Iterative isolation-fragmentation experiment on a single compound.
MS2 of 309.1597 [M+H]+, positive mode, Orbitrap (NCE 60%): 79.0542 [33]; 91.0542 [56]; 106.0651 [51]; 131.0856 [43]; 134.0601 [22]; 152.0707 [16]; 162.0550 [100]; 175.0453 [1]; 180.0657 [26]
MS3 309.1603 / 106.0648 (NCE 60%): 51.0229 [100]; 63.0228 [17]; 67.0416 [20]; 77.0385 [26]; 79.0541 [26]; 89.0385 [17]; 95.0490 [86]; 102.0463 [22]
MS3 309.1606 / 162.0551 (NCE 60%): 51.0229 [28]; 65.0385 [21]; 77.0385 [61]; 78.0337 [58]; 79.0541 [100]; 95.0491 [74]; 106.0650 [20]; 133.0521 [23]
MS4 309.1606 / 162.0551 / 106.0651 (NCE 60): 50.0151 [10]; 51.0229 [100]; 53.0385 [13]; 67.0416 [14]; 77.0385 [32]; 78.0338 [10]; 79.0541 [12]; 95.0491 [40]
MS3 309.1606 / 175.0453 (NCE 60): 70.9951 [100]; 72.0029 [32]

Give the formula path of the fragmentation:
C19H21N2O2+, minus C12H13NO2 gives C7H8N+
C19H21N2O2+, minus C10H13N gives C9H8NO2+, minus C2O2 gives C7H8N+
Write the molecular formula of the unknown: C19H20N2O2
Candidate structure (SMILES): C1C(c2ccccc2)CCN1C(=O)c1cccc2c1OCCN2
